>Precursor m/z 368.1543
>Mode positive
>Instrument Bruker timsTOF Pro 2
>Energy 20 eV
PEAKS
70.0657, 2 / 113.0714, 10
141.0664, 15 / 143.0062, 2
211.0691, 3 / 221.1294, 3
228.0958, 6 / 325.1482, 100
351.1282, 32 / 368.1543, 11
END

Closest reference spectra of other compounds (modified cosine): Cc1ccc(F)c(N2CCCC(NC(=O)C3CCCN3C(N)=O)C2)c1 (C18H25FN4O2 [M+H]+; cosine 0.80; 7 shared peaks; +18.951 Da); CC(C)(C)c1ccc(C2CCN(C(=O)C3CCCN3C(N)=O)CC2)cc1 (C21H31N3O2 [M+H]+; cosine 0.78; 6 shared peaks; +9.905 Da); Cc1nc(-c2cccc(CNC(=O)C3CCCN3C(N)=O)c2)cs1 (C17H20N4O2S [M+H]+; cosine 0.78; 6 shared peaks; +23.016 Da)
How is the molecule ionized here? [M+H]+
Formulas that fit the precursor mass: C18H23ClFN3O2 (+2.0 ppm), C13H23ClF5N3O (+5.6 ppm), C15H21N5O6 (-5.9 ppm); 73 CHNOPSFCl formulas within 10 ppm
Elemental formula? C18H23ClFN3O2
Fragment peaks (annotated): 351.1282 C18H21ClFN2O2+, 325.1482 C17H23ClFN2O+, 228.0958 C12H16ClFN+, 141.0664 C6H9N2O2+, 113.0714 C5H9N2O+
Putative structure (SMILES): NC(=O)N1CCCC1C(=O)NCC1(c2cccc(Cl)c2F)CCCC1
